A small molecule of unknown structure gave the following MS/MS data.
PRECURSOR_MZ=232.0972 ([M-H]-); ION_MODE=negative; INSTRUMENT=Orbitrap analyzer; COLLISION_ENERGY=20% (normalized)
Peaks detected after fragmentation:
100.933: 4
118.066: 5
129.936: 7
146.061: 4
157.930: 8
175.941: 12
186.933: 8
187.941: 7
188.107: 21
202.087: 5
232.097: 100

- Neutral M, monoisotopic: 233.1052
- State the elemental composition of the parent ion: C13H14NO3-
- Major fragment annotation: 202.087 C12H12NO2-; 188.107 C12H14NO-; 146.061 C9H8NO-; 118.066 C8H8N-
- What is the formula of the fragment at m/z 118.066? C8H8N-
- Neutral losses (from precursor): CH2O (formaldehyde) to 202.087; CO2 (carbon dioxide) to 188.107
- Empirical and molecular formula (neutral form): C13H15NO3
- Unsaturation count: 7
- Please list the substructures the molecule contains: carboxylic acid, lactam, benzene ring
- Suggested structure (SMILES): CC(c1ccccc1)N1CC(C(=O)O)CC1=O
